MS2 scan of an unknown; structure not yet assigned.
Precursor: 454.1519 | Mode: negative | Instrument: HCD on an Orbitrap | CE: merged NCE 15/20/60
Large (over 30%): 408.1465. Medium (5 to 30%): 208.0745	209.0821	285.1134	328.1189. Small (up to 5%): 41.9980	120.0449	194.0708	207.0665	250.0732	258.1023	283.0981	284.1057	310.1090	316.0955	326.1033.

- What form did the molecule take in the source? [M+HCOO]-
- Composition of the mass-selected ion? C25H20N5O4-
- What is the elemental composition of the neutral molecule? C24H19N5O2
- Top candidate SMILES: O=C(NCc1ccco1)c1cccc(Nc2c(-c3ccccc3)nc3cnccn23)c1
- Compound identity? N-[(FURAN-2-YL)METHYL]-3-({2-PHENYLIMIDAZO[1,2-A]PYRAZIN-3-YL}AMINO)BENZAMIDE
